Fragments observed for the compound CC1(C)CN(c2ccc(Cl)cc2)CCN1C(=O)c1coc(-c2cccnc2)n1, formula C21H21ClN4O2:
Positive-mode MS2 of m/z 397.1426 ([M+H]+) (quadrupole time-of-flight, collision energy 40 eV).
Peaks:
m/z 117.0452=0.073 = C7H5N2+,140.0268=0.036 = C7H7ClN+,144.0562=0.045 = C8H6N3+,145.0401=0.083 = C8H5N2O+,153.0341=0.031,172.0511=0.441 = C9H6N3O+,173.0352=0.490 = C9H5N2O2+,216.0775=1.000 = C11H10N3O2+.
CCS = 198.5
